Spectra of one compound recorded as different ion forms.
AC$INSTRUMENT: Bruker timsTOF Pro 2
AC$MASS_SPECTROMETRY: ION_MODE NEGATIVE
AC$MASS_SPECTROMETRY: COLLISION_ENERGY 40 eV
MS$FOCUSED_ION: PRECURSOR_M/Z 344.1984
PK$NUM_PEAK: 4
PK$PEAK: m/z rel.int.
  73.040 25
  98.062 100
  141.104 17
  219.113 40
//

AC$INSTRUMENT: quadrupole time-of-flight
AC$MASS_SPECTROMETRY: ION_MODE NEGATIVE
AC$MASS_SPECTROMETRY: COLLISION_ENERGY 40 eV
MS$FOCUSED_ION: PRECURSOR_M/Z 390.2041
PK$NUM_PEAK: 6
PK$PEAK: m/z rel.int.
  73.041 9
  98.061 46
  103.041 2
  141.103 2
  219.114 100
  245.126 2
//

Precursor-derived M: 345.2057 from 344.1984 as [M-H]-, 345.2059 from 390.2041 as [M+HCOO]-.
Chemical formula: C19H27N3O3. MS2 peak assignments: from the [M+HCOO]- precursor, 219.114 C12H15N2O2-, 98.061 C5H8NO-, 73.041 C2H5N2O-. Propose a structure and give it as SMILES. Cc1ccc(CCC(=O)NCC(=O)N2CC(C(N)=O)CCC2C)cc1.
